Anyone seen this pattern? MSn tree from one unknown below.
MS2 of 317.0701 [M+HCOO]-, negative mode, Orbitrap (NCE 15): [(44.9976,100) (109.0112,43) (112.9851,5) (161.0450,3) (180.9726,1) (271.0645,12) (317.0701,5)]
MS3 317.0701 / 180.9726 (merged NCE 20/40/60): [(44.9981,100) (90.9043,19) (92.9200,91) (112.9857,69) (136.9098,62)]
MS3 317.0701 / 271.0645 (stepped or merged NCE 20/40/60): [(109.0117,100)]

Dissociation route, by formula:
C13H17O7S-, minus CH2O2 gives C12H15O5S-
1. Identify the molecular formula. C12H16O5S
2. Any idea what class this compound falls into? Thioethers
3. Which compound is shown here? Phenyl beta-D-thiogalactopyranoside
4. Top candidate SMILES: c1cccc(SC2OC(CO)C(O)C(O)C2O)c1
